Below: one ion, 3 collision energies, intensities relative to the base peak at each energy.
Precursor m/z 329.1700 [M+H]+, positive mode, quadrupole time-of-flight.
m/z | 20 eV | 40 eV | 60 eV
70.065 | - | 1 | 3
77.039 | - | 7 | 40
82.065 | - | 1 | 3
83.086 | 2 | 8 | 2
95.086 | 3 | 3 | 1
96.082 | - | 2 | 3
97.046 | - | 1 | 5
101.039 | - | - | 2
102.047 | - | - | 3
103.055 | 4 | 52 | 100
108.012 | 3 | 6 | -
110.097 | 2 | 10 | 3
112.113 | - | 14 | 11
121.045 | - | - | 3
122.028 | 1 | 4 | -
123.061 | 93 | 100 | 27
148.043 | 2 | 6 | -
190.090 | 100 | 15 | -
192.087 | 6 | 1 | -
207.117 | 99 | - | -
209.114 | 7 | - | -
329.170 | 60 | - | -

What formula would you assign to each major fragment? 190.090 C8H16NO2S+; 123.061 C8H8F+; 112.113 C7H14N+; 110.097 C7H12N+; 77.039 C6H5+. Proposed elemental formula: C16H25FN2O2S. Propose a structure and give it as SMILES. CCC1CN(S(C)(=O)=O)CCC1NC(C)c1cccc(F)c1. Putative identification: 3-ethyl-N-[1-(3-fluorophenyl)ethyl]-1-methanesulfonylpiperidin-4-amine.
